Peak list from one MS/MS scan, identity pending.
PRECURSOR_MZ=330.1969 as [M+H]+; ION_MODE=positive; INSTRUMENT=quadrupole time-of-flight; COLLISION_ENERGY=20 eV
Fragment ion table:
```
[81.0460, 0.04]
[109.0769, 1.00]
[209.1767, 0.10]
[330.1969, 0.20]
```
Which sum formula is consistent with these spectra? C14H27N5O2S
SMILES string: CCn1cc(CN2CCCN(S(=O)(=O)NC(C)C)CC2)cn1
